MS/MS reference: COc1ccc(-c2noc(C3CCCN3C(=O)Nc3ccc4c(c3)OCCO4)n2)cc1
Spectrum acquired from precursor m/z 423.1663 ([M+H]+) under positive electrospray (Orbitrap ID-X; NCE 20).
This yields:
| m/z | rel. int. | ion |
|---|---|---|
| 70.065 | 100 | C4H8N+ |
| 175.050 | 8 | C9H7N2O2+ |
| 244.108 | 8 | C13H14N3O2+ |
| 246.124 | 30 | C13H16N3O2+ |
| 247.108 | 15 | C13H15N2O3+ |
| 275.104 | 3 |  |
